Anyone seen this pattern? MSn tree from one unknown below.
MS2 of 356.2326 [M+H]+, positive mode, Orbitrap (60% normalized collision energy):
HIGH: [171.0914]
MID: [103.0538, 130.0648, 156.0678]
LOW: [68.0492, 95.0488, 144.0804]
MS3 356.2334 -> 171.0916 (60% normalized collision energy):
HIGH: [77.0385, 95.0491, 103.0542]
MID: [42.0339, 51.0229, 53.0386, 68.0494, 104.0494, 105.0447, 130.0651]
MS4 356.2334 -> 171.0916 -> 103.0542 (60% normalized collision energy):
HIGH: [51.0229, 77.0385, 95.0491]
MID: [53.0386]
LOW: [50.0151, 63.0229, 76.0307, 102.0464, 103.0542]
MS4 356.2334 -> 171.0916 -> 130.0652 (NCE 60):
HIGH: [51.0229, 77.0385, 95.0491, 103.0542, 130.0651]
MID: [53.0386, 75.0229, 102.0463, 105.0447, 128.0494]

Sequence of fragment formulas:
C21H30N3O2+ -(C10H19NO2)-> C11H11N2+ -(C3H4N2)-> C8H7+
C21H30N3O2+ -(C10H19NO2)-> C11H11N2+ -(C2H3N)-> C9H8N+
Formula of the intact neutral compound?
C21H29N3O2
Predicted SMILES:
Cc1nn(-c2ccccc2)cc1CNCC1CCC2(CCOCC2)C1O
Title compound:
2-({[(3-methyl-1-phenyl-1H-pyrazol-4-yl)methyl]amino}methyl)-8-oxaspiro[4.5]decan-1-ol
